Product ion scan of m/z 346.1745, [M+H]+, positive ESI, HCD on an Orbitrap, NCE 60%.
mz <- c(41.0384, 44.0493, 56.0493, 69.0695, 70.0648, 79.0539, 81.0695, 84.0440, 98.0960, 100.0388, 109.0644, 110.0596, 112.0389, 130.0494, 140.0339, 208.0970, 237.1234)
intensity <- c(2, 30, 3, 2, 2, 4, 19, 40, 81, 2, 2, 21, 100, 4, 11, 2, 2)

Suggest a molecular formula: C18H23N3O4
Report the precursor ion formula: C18H24N3O4+
Is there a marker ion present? 70.0648 = pyrrolinium (proline/pyrrolidine immonium)
Sum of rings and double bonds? 9
List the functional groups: amide, imide, pyridine, piperidine
Propose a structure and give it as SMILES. Cc1cc(OCC2CCCN(C(=O)CN3C(=O)CCC3=O)C2)ccn1
